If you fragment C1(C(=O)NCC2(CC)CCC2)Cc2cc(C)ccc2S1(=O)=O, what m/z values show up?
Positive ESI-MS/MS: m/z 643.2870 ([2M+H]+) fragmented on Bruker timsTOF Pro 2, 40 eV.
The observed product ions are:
high (> 30 %): 226.054	322.148
mid (5–30 %): 97.102	209.027
low (≤ 5 %): 145.064
Collision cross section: 249.9
